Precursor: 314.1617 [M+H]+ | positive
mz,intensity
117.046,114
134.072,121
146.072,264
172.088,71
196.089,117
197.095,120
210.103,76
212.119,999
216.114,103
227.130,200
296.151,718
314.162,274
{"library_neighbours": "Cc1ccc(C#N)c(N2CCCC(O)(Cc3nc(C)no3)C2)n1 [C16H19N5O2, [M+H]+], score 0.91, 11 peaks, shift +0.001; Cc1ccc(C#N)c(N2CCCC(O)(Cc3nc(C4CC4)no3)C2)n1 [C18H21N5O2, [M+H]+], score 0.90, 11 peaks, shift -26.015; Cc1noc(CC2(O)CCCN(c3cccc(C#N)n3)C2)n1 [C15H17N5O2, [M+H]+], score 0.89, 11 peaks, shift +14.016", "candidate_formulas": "C8H21ClFN9O (+0.8 ppm), C16H19N5O2 (+1.8 ppm), C13H20FN5O3 (-1.9 ppm), C12H27NO6S (-4.7 ppm), C13H25F2NO3S (+6.7 ppm); 28 CHNOPSFCl formulas within 10 ppm", "formula": "C16H19N5O2", "groups": "alcohol, nitrile, pyridine, piperidine", "name": "2-{3-hydroxy-3-[(3-methyl-1,2,4-oxadiazol-5-yl)methyl]piperidin-1-yl}-4-methylpyridine-3-carbonitrile", "smiles": "Cc1ccnc(N2CCCC(O)(Cc3nc(C)no3)C2)c1C#N", "instrument": "Bruker timsTOF Pro 2", "collision_energy": "20/40/60 eV combined", "ccs": "174.5"}
